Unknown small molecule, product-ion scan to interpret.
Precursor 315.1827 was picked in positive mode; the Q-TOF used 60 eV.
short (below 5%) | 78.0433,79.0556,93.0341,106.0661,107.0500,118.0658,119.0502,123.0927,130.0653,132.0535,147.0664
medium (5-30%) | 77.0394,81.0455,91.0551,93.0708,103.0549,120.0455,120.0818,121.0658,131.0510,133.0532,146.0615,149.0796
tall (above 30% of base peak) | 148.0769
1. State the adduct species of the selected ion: [M+H]+
2. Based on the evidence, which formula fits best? C17H22N4O2
3. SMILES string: CC(C)n1ccc(CNC(=O)C2NCCOc3ccccc32)n1
4. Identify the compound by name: N-{[1-(propan-2-yl)-1H-pyrazol-3-yl]methyl}-2,3,4,5-tetrahydro-1,4-benzoxazepine-5-carboxamide
